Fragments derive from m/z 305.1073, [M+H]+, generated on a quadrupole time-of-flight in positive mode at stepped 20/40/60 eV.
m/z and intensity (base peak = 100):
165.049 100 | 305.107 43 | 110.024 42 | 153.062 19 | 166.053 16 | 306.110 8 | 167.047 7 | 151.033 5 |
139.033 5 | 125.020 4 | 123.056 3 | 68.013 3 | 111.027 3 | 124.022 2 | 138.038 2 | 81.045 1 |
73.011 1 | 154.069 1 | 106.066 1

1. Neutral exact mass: 304.0994
2. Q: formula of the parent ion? C14H17N4O2S+
3. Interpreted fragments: 165.049 C8H9N2S+, 151.033 C7H7N2S+, 139.033 C6H7N2S+, 123.056 C6H7N2O+, 110.024 C5H4NO2+, 68.013 C3H2NO+
4. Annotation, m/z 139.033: C6H7N2S+
5. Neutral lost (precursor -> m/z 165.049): C6H8N2O2
6. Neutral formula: C14H16N4O2S
7. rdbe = 9
8. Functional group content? amide; imidazole; thiazole
9. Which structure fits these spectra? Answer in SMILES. Cc1cn2c(CN(C)C(=O)c3ncoc3C)c(C)nc2s1
